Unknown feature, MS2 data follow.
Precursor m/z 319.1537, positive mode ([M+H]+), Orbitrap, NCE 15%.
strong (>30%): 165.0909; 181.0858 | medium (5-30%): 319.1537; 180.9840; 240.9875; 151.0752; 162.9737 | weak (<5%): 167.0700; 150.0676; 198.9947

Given [M+H]+, one obtains M = 319.1537 - 1.0073 = 318.1464 Da.
Filtering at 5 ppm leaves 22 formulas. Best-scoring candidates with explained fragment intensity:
C16H24F2O2S -0.3 ppm, 86%
C18H22O5 -0.9 ppm, 86%
C15H23FO6 -4.5 ppm, 86%
Result: C18H22O5 (-0.9 ppm, RDBE 8). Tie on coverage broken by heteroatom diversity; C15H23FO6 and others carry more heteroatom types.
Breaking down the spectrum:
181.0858 C10H13O3+, loss of C8H10O2
165.0909 C10H13O2+, loss of C8H10O3
151.0752 C9H11O2+, loss of C9H12O3
Observed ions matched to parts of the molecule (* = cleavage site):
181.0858 *CCc1cc(OC)c(O)c(OC)c1
165.0909 *CCc1ccc(OC)c(OC)c1
151.0752 *Cc1ccc(OC)c(OC)c1
Primary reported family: Orchidaceae
So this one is Chrysotoxine, C18H22O5, with SMILES COc1ccc(CCc2cc(OC)c(O)c(OC)c2)cc1OC.
